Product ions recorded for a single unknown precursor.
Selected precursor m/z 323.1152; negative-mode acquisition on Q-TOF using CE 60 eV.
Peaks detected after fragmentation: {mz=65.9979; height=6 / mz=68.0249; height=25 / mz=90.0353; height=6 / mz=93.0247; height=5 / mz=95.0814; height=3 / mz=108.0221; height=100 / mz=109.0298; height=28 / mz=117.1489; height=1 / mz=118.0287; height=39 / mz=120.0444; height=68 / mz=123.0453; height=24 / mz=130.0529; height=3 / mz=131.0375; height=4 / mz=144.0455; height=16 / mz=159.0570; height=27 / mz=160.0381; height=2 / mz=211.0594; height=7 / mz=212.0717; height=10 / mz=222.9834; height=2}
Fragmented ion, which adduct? [M-H]-. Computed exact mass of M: 324.1222. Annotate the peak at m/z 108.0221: C4H2N3O-. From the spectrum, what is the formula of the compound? C17H16N4O3. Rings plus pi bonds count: 12. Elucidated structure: COc1ccccc1Oc1ccc(CNC(=O)c2c[nH]nn2)cc1.
